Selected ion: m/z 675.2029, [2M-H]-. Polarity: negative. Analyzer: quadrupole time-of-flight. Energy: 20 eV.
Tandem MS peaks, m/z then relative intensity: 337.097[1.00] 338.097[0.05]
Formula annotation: C14H18N4O4S.
